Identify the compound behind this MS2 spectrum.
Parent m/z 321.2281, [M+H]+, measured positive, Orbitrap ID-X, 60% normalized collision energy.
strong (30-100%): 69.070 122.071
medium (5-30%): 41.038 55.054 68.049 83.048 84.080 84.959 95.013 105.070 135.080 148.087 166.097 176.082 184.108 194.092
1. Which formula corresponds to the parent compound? C17H28N4O2
2. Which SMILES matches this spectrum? O=C(Cc1nc(C2CCOCC2)n[nH]1)NCCCC1CCCC1
